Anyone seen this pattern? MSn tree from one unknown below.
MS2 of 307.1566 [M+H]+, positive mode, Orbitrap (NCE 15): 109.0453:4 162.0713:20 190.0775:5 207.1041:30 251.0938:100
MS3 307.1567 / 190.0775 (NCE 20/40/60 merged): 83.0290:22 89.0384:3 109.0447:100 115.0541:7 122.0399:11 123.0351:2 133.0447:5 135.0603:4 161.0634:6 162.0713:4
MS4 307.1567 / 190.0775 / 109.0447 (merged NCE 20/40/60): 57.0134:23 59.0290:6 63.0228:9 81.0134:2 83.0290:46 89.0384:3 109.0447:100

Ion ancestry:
C15H20FN4O2+, minus C5H11NO2 gives C10H9FN3+, minus C3H3N3 gives C7H6F+
FORMULA: C15H19FN4O2
SMILES: CC(C)(C)OC(=O)NCc1cn(Cc2ccccc2F)nn1
